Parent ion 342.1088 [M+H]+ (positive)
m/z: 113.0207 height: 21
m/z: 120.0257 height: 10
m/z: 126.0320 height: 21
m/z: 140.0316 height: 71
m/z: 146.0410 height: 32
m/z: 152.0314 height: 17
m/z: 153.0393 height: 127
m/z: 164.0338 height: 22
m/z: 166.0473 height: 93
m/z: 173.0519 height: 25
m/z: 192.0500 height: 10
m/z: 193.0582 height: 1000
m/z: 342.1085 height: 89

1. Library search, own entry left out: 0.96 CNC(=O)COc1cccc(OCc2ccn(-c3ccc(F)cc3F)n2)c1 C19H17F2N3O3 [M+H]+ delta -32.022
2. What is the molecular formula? C15H17F2N3O2S
3. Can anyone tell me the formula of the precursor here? C15H18F2N3O2S+
4. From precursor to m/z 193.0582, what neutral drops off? C5H11NO2S
5. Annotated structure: CN(Cc1ccn(-c2ccc(F)cc2F)n1)C1CCS(=O)(=O)C1
6. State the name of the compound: 3-({[1-(2,4-difluorophenyl)-1H-pyrazol-3-yl]methyl}(methyl)amino)-1lambda6-thiolane-1,1-dione
7. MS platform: Bruker timsTOF Pro 2
8. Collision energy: stepped 20/40/60 eV
9. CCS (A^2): 174.8
